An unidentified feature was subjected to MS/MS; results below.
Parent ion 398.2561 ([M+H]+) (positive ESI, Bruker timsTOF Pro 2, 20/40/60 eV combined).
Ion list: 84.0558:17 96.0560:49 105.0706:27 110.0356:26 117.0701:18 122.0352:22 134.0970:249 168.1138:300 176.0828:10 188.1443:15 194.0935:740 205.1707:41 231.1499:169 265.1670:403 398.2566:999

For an [M+H]+ ion, the uncharged species has mass 398.2561 - 1.0073 = 397.2488 Da.
A 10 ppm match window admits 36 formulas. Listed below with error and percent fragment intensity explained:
C19H32FN5O3 -0.2 ppm, 100%
C20H36N3O3P -1.5 ppm, 81%
C22H31N5O2 +2.6 ppm, 100%
C19H35N5O2S -5.8 ppm, 100%
Tie-break: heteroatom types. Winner C22H31N5O2 (+2.6 ppm, RDBE 10); runner-up C19H32FN5O3 needs more element kinds.
Explained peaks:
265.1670 C13H21N4O2+, loss of C9H11N
231.1499 C14H19N2O+, loss of C8H13N3O
205.1707 C13H21N2+, loss of C9H11N3O2
194.0935 C9H12N3O2+, loss of C13H20N2
168.1138 C8H14N3O+, loss of C14H18N2O
134.0970 C9H12N+, loss of C13H20N4O2
96.0560 C4H6N3+, loss of C18H26N2O2
The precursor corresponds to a C22H31N5O2 species with structure CC(C)(CNC(=O)Nc1ccnn1CC1CCOC1)N1CCc2ccccc2C1.
